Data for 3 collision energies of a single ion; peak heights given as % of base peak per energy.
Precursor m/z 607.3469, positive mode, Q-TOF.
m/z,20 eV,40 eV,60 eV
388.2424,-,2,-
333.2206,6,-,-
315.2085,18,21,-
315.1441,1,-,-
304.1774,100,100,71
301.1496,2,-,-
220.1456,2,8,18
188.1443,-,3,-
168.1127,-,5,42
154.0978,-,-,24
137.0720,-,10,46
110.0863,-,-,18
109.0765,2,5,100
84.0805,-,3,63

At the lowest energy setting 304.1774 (C15H22N5O2+) is the base peak; at the highest, 109.0765 (C6H9N2+) is.
Adduct: [2M+H]+
Fragments: 304.1774 C15H22N5O2+, 220.1456 C12H18N3O+, 154.0978 C7H12N3O+, 137.0720 C7H9N2O+, 110.0863 C6H10N2+, 109.0765 C6H9N2+, 84.0805 C5H10N+
Formula: C15H21N5O2
Name: 2-(1,5-dimethyl-1H-pyrazol-4-yl)-N-[(1S,2R)-2-(1H-pyrazol-4-yloxy)cyclopentyl]acetamide
Smiles: Cc1c(CC(=O)NC2CCCC2Oc2cn[nH]c2)cnn1C
